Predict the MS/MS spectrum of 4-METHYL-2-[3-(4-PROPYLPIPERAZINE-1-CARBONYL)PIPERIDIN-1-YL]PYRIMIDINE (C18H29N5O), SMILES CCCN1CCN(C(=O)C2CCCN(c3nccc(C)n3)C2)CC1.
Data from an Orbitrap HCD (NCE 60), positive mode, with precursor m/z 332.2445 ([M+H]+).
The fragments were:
strong (>30%): 148.087 [C8H10N3+] 176.118 [C10H14N3+]
medium (5-30%): 111.055 [C5H7N2O+] 122.071 [C6H8N3+] 129.138 [C7H17N2+] 204.113 [C11H14N3O+]
weak (<5%): 136.087 [C7H10N3+] 186.103 [C11H12N3+]
